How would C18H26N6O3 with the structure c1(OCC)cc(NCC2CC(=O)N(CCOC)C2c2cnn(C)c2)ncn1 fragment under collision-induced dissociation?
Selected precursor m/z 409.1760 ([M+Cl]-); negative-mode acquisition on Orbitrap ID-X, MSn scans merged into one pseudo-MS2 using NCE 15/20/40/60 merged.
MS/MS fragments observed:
strong (>30%): 107.025 [C5H3N2O-] 135.031
medium (5-30%): 52.019 [C3H2N-]
